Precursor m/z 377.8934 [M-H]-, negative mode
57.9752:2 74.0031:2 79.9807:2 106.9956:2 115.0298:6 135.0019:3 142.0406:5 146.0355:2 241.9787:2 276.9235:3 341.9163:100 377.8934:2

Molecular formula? C8H8Cl3N3O4S2. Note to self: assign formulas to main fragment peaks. 341.9163 C8H6Cl2N3O4S2-. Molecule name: Clorsulon. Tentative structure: Nc1cc(C(Cl)=C(Cl)Cl)c(S(N)(=O)=O)cc1S(N)(=O)=O. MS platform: Orbitrap ID-X, MSn scans merged into one pseudo-MS2. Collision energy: NCE 15/20/40/60 merged.
